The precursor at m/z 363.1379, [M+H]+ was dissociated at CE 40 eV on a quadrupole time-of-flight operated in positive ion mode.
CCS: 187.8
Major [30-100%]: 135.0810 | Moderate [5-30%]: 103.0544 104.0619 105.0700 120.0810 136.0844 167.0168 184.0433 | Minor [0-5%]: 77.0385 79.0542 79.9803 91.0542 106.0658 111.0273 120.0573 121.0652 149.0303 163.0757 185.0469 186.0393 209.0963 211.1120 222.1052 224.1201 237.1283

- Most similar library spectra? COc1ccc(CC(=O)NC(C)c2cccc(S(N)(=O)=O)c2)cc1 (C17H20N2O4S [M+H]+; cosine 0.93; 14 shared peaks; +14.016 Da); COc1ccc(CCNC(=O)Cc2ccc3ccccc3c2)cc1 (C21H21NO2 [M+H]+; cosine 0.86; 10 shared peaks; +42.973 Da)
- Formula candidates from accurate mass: C18H22N2O4S (+1.6 ppm), C19H18N6S (-2.0 ppm), C17H27ClO4S (-3.4 ppm), C10H23FN4O7S (+9.6 ppm), C17H21F3O5 (-9.6 ppm); 104 CHNOPSFCl formulas within 10 ppm
- What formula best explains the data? C18H22N2O4S
- Give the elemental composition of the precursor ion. C18H23N2O4S+
- In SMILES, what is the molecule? COc1cc(CC(=O)NC(C)c2cccc(S(N)(=O)=O)c2)ccc1C
